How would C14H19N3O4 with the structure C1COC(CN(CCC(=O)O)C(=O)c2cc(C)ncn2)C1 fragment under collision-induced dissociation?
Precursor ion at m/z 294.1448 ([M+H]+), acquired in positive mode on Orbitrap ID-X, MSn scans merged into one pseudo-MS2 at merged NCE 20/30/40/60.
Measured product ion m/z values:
strong (>30%): 294.145 [C14H20N3O4+] 85.065 [C5H9O+] 93.045 [C5H5N2+] 67.054 [C5H7+]
medium (5-30%): 222.124 [C11H16N3O2+] 204.113 [C11H14N3O+] 55.018 [C3H3O+] 138.066 [C6H8N3O+] 66.034 [C4H4N+] 276.135 [C14H18N3O3+] 234.124 [C12H16N3O2+] 192.077 [C9H10N3O2+]
